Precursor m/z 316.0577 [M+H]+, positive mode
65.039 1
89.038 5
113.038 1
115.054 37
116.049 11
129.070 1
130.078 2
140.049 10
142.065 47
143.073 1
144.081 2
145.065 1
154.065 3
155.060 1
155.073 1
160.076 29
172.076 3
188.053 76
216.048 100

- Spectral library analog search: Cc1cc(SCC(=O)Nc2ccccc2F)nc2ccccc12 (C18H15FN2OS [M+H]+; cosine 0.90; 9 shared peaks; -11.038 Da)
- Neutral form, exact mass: 315.0500
- Which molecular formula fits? C15H13N3OS2
- Give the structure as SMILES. Cc1cc(SCC(=O)Nc2nccs2)nc2ccccc12
- MS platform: Orbitrap ID-X, MSn scans merged into one pseudo-MS2
- Energy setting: stepped or merged NCE 15/20/40/60
